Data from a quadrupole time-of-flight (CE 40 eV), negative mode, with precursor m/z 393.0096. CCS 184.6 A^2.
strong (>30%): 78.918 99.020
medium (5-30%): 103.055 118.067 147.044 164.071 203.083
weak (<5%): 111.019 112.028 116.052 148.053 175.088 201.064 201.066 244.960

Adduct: [M-H]-
Formula: C16H15BrN2O5
Groups: carboxylic acid, amide, benzene ring, furan, aryl bromide
Smiles: O=C(CNC(=O)c1ccc(Br)o1)NC(Cc1ccccc1)C(=O)O
Name: 2-{2-[(5-bromofuran-2-yl)formamido]acetamido}-3-phenylpropanoic acid
